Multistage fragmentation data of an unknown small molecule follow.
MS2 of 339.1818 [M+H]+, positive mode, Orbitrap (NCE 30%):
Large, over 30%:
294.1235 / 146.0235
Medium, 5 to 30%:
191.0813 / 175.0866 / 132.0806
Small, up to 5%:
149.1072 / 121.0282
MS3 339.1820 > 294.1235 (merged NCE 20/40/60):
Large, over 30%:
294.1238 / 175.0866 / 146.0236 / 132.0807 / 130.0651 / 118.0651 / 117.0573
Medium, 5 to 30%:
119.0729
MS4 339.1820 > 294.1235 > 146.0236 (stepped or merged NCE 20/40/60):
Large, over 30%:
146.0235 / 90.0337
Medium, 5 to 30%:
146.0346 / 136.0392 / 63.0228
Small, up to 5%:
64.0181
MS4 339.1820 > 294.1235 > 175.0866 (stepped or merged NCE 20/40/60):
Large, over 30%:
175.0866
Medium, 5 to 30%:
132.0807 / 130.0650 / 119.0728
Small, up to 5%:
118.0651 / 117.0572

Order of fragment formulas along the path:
C19H23N4O2+ -(C2H7N)-> C17H16N3O2+ -(C9H12N2)-> C8H4NO2+
C19H23N4O2+ -(C2H7N)-> C17H16N3O2+ -(C7H5NO)-> C10H11N2O+
formula: C19H22N4O2
smiles: c1cc(C(=O)NCC)ccc1NC(=O)N1CCCC1c1cccnc1
